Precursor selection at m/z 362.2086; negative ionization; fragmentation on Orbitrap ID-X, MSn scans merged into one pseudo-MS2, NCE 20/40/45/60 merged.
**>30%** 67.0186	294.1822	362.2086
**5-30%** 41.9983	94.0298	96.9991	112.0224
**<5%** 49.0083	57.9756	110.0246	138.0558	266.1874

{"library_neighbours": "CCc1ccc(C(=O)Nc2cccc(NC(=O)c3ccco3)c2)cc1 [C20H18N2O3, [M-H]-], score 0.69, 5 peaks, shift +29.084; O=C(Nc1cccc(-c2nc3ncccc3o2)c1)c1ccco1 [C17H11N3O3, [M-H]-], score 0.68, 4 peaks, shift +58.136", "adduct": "[M-H]-", "candidate_formulas": "C19H29N3O4 (+0.2 ppm), C19H35ClFNS (-1.1 ppm), C20H25N7 (-3.5 ppm); 15 CHNOPSFCl formulas within 5 ppm", "formula": "C19H29N3O4", "fragments": "294.1822 C15H24N3O3-, 67.0186 C4H3O-, 41.9983 CNO-", "groups": "amide, tertiary amine, morpholine, furan", "smiles": "C1CCCCC1(CNC(=O)C(C)NC(=O)c1ccoc1)N1CCOCC1"}
